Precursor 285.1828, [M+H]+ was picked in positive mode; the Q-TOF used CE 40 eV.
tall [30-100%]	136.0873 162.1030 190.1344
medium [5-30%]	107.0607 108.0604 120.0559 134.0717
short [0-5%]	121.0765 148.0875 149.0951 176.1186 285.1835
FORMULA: C15H20N6
SMILES: n1c(C)cc(N2CCCC(Nc3cnccn3)C2)nc1C
